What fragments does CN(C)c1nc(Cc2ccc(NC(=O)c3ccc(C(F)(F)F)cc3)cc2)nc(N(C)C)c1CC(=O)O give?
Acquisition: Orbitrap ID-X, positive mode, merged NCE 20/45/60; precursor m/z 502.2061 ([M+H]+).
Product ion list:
71.060 13
82.065 14
84.081 50
100.076 18
109.076 100
111.092 60
125.071 16
502.206 66 C25H27F3N5O3+
